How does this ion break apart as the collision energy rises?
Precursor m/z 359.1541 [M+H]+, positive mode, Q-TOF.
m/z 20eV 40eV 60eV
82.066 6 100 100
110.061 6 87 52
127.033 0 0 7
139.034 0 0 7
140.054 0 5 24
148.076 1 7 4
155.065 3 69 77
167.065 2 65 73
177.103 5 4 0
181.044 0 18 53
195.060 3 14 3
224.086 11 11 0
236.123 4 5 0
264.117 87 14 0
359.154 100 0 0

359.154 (C18H23N4O2S+) is most intense at low collision energy but is overtaken by 82.066 (C5H8N+) at high collision energy.
FORMULA	C18H22N4O2S
SMILES	O=C(CN1CCC(Oc2ccccn2)C1)Nc1nc2c(s1)CCCC2
